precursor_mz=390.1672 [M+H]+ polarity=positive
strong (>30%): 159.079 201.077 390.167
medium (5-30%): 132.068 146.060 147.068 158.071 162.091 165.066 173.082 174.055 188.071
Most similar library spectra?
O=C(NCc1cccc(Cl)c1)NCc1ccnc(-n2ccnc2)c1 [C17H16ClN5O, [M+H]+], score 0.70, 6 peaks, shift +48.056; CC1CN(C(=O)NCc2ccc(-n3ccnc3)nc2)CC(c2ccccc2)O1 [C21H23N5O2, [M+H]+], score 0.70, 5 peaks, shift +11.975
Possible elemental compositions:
C20H19N7O2 (-0.3 ppm), C13H25F2N3O8 (-2.7 ppm), C15H19F4N7O (+3.1 ppm); 52 CHNOPSFCl formulas within 5 ppm
Proposed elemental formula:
C20H19N7O2
Annotated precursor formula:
C20H20N7O2+
Proposed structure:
COc1ccc(-n2nnc(C(=O)NCc3ccnc(-n4ccnc4)c3)c2C)cc1
Instrument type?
Orbitrap ID-X
Collision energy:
merged NCE 15/20/30/60
